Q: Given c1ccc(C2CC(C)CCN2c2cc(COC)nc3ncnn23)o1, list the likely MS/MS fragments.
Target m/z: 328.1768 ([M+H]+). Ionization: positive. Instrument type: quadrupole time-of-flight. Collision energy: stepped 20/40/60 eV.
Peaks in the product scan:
+, below 5%:
81.0335,95.0354,105.0699,107.0492,116.0615,131.0856,148.0632,180.0885,192.0887
++, 5-30%:
77.0386,79.0543,91.0544,93.0700,121.0653
+++, above 30% of base peak:
328.1775
Ion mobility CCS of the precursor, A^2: 177.3
